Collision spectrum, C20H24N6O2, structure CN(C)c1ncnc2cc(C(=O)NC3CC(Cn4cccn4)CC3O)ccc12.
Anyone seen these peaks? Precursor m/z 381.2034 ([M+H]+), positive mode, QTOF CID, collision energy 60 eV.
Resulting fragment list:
high (over 30%): [145.0765,172.0872,143.0605,157.0639,171.0557,200.0822]
mid (5 to 30%): [131.0604,171.0789,116.0497,77.0381,217.1094,130.0524,79.0538,128.0497,118.0647,159.0554,104.0494,174.1023,129.0448,69.0447]
Ion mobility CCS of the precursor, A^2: 195.2
